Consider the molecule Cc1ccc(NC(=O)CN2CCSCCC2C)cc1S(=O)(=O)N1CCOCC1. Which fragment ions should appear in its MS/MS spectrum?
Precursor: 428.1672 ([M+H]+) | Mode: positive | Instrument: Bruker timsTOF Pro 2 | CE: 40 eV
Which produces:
```text
87.0261|224
88.0215|47
102.0374|55
115.0576|110
116.0535|59
144.0847|999
146.0804|61
269.0961|24
428.1672|39
```
Ion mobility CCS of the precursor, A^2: 204.1
